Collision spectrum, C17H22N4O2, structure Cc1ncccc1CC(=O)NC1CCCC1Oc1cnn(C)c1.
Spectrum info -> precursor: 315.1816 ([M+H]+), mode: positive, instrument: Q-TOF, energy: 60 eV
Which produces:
strong (>30%): 106.065 [C7H8N+] 107.073 [C7H9N+]
medium (5-30%): 84.081 [C5H10N+] 92.050 [C6H6N+] 134.060 [C8H8NO+]
weak (<5%): 77.039 [C6H5+] 79.055
CCS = 173.9
